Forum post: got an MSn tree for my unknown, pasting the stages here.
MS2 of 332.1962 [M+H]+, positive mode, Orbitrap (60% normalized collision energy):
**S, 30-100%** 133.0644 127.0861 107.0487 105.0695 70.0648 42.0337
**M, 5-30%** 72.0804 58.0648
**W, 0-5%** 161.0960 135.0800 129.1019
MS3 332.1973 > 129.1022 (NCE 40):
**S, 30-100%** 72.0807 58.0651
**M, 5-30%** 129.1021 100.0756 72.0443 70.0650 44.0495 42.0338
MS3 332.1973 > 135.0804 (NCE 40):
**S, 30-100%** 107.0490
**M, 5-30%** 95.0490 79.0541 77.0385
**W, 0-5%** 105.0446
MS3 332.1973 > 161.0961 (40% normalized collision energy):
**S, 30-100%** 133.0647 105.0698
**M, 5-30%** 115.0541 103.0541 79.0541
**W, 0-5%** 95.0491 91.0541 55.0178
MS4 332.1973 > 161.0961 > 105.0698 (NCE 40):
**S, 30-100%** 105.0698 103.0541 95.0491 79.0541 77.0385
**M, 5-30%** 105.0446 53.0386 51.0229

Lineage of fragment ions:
C18H26N3O3+ -(C12H13NO2)-> C6H13N2O+
C18H26N3O3+ -(C9H15N3O2)-> C9H11O+
C18H26N3O3+ -(C7H13N3O2)-> C11H13O+ -(C3H4O)-> C8H9+
Formula: C18H25N3O3
Name: N-[(1R,2S)-2-(4-ethoxyphenyl)cyclopropyl]-3,4-dimethyl-5-oxopiperazine-1-carboxamide
Smiles: CCOc1ccc(C2CC2NC(=O)N2CC(=O)N(C)C(C)C2)cc1
